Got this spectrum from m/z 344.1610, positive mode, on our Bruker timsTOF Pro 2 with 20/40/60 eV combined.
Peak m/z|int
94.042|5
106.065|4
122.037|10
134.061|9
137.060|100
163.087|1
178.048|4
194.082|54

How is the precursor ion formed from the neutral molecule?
[M+H]+
So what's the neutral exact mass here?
343.1532
Formula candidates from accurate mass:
C18H21N3O4 (+1.5 ppm), C15H22FN3O5 (-1.8 ppm), C13H22ClN7O2 (+4.0 ppm), C9H26N7O3PS (-5.3 ppm), C11H26N3O7P (+8.4 ppm); 52 CHNOPSFCl formulas within 10 ppm
Chemical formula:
C18H21N3O4
Product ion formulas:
194.082 C10H12NO3+; 137.060 C8H9O2+; 134.061 C8H8NO+; 106.065 C7H8N+
Suggested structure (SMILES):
COc1cc(CNC(=O)c2cccn2C2CC2)ccc1OCC(N)=O
